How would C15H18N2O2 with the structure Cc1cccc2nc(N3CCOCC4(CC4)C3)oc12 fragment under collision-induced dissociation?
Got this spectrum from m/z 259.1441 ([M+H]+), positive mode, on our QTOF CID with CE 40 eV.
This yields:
77.039:10[C6H5+] 79.054:12[C6H7+] 91.054:8[C7H7+] 107.049:26[C7H7O+] 117.058:30 133.053:7[C8H7NO+] 134.060:9[C8H8NO+] 148.064:18[C8H8N2O+] 148.076:25 149.072:14[C8H9N2O+] 161.072:7[C9H9N2O+] 175.087:100[C10H11N2O+]
Collision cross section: 158.8
